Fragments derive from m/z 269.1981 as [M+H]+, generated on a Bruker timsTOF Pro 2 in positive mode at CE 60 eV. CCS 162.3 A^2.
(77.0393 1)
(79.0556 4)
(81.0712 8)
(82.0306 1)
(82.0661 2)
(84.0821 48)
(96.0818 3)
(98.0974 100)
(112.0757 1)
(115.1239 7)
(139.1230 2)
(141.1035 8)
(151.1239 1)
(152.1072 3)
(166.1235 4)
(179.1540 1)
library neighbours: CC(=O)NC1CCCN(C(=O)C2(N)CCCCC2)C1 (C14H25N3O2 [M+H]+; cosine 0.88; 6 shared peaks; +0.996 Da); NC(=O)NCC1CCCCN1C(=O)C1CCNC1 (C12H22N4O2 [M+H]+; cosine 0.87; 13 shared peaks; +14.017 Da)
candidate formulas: C10H25FN4O3 (-0.9 ppm), C13H24N4O2 (+3.3 ppm), C8H25ClN8 (+6.5 ppm)
formula: C13H24N4O2
fragments: 98.0974 C6H12N+, 84.0821 C5H10N+, 81.0712 C6H9+
rdbe: 4
groups: amide, secondary amine, urea, piperidine
smiles: NC(=O)NCC1CCCCN1C(=O)C1CCCNC1
